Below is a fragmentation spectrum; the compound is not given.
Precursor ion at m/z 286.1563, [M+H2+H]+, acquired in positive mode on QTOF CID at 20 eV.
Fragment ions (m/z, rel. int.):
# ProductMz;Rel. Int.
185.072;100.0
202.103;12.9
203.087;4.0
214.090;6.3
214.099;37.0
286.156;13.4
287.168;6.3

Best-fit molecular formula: C16H17N3O2
Which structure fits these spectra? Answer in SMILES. CC(c1ccccc1)N(C)Cc1nc(-c2ccoc2)no1
